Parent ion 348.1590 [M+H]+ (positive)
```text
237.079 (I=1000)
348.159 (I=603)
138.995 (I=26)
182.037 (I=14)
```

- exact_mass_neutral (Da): 347.1513
- Formulas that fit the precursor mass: C20H23F2NS (-0.6 ppm), C22H21NO3 (-1.2 ppm), C17H22ClN5O (+1.3 ppm), C11H23F2N3O7 (+3.8 ppm); 59 CHNOPSFCl formulas within 10 ppm
- What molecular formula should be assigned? C17H22ClN5O
- State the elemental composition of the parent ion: C17H23ClN5O+
- In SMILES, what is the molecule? CCn1c(C)nnc1CN1CCN(C(=O)c2ccc(Cl)cc2)CC1
- MS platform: Bruker timsTOF Pro 2
- Which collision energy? 20 eV
- CCS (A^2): 184.3
